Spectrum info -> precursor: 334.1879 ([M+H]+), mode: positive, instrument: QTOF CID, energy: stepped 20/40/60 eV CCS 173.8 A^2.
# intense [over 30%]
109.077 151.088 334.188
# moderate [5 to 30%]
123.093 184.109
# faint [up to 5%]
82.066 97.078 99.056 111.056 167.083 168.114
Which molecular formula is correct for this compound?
C16H23N5O3
Report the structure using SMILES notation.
Cc1c(CCC(=O)NC2COCC2Oc2cnn(C)c2)cnn1C
